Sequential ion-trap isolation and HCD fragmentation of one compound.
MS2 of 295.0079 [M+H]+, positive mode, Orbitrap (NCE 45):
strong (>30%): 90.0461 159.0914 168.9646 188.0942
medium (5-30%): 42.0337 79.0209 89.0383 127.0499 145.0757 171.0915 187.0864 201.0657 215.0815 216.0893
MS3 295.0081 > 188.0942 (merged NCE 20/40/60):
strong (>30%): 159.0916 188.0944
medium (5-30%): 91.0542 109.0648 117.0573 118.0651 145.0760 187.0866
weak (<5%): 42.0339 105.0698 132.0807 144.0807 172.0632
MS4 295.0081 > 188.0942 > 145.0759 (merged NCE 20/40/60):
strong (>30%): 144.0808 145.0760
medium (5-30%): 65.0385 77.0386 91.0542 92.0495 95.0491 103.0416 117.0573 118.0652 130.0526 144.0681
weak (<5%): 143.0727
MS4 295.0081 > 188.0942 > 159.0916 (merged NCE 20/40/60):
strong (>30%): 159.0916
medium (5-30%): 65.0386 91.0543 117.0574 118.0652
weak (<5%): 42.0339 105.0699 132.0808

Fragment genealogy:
C12H12BrN2O2+ -(CBrO)-> C11H12N2O+ -(C2H3O)-> C9H9N2+
C12H12BrN2O2+ -(CBrO)-> C11H12N2O+ -(CHO)-> C10H11N2+
Give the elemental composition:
C12H11BrN2O2
Structure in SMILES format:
Cc1cc(Oc2nccn(C)c2=O)ccc1Br
